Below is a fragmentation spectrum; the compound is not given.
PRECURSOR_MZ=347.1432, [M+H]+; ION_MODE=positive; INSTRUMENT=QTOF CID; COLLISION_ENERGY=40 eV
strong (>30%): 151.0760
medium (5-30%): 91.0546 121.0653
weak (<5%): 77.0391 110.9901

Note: [M+H]+ assumed; M = 347.1432 - 1.0073 = 346.1359 Da.
Filtering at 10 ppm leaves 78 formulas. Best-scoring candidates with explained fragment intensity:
C11H22N8OS2 +0.4 ppm, 100%
C18H22N2O3S +2.3 ppm, 100%
C16H27O4PS -2.4 ppm, 100%
C17H27ClO3S -2.9 ppm, 100%
Both C18H22N2O3S and C11H22N8OS2 annotate the same product ions, yet the formula is C18H22N2O3S (+2.3 ppm, RDBE 9).
The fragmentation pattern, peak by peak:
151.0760 C9H11O2+, loss of C9H12N2OS
121.0653 C8H9O+, loss of C10H14N2O2S
110.9901 C5H3OS+, loss of C13H20N2O2
91.0546 C7H7+, loss of C11H16N2O3S; benzyl/tropylium
77.0391 C6H5+, loss of C12H18N2O3S; phenyl
Annotated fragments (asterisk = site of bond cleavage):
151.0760 *Cc1cc(OC)cc(OC)c1
110.9901 *C(=O)c1cccs1
Structure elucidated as COc1cc(CN2CCC(NC(=O)c3cccs3)C2)cc(OC)c1; its formula is C18H22N2O3S.
